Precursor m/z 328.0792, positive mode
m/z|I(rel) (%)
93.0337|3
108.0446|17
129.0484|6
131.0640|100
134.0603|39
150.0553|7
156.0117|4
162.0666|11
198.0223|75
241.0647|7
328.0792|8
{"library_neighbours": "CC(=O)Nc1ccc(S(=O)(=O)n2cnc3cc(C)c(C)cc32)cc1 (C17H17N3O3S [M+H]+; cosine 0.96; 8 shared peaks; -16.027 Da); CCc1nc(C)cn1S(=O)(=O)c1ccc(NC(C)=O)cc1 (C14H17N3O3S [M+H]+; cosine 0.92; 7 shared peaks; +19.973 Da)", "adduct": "[M+H]+", "formula": "C13H17N3O3S2", "precursor_ion": "C13H18N3O3S2+", "groups": "amide; sulfonamide; thioether; benzene ring", "smiles": "CCSC1=NCCN1S(=O)(=O)c1ccc(NC(C)=O)cc1", "instrument": "Orbitrap ID-X", "collision_energy": "30% (normalized)"}
